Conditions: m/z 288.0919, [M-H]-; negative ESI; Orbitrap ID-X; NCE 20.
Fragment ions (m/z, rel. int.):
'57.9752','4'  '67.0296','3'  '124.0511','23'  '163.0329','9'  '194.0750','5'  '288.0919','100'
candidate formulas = C13H15N5OS (-1.9 ppm), C7H14F3N5O4 (-2.1 ppm), C7H18Cl2FN7 (+2.4 ppm); 16 CHNOPSFCl formulas within 5 ppm
formula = C13H15N5OS
precursor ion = C13H14N5OS-
fragments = 194.0750 C9H12N3S-; 163.0329 C8H7N2S-; 124.0511 C5H6N3O-
groups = amide, imidazole, pyrazole, thiazole
smiles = Cc1cn2c(CN(C)C(=O)c3cn[nH]c3)c(C)nc2s1
